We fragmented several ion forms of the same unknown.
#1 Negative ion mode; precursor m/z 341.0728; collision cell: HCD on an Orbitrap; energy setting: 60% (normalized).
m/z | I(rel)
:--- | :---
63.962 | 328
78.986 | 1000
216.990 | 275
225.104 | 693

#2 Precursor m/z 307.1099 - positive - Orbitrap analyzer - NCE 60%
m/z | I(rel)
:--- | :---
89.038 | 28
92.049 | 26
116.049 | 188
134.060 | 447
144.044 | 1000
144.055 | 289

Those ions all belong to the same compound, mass 306.1034 from 341.0728 as [M+Cl]-, 306.1026 from 307.1099 as [M+H]+.
FORMULA	C15H18N2O3S
FRAGMENTS	from the [M+H]+ precursor, 144.044 C9H6NO+, 116.049 C8H6N+
SMILES	c12cc[nH]c1cc(C(=O)N1CCCC(S(C)(=O)=O)C1)cc2
